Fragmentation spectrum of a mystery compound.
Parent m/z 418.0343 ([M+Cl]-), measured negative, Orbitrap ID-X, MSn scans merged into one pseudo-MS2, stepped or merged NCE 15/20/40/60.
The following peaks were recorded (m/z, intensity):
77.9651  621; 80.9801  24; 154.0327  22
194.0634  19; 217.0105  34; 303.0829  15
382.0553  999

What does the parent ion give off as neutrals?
ClH (hydrogen chloride) to 382.0553
Which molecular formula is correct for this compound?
C12H21N3O5S3
Propose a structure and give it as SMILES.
CCNC1CN(CCCOC)S(=O)(=O)c2sc(S(N)(=O)=O)cc21
What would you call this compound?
Brinzolamide
